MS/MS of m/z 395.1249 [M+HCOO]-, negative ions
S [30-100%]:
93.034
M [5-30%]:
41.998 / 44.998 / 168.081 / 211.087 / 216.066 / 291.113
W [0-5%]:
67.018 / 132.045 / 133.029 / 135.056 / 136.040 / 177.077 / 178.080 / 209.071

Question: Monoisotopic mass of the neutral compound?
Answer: 350.1267
Question: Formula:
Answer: C20H18N2O4
Question: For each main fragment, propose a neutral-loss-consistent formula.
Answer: 211.087 C13H11N2O-; 93.034 C6H5O-; 41.998 CNO-
Question: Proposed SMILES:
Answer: O=C(COc1ccccc1)Nc1cccc(C(=O)NCc2ccco2)c1
Question: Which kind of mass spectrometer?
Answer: Orbitrap ID-X
Question: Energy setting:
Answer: 60% (normalized)
